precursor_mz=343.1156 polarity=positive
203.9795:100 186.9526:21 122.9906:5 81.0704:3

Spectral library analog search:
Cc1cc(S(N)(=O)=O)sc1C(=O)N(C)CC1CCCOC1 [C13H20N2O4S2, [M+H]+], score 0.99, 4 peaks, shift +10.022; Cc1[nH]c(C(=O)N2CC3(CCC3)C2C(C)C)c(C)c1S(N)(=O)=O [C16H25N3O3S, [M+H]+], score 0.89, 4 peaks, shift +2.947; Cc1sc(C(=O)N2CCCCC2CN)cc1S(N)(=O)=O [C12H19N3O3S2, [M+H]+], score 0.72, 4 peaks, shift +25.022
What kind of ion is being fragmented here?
[M+H]+
Formulas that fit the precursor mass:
C9H19ClF4N4O3 (+0.4 ppm), C15H22N2O3S2 (+3.3 ppm), C15H22F4S2 (-4.6 ppm); 83 CHNOPSFCl formulas within 10 ppm
Molecular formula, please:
C15H22N2O3S2
Which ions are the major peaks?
203.9795 C6H6NO3S2+, 186.9526 C6H3O3S2+, 122.9906 C6H3OS+, 81.0704 C6H9+
Contained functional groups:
amide; sulfonamide; piperidine; thiophene
Structure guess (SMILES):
Cc1cc(S(N)(=O)=O)sc1C(=O)N1CCCC2CCCCC21
Instrument:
Bruker timsTOF Pro 2
Collision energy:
40 eV
CCS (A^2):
179.2
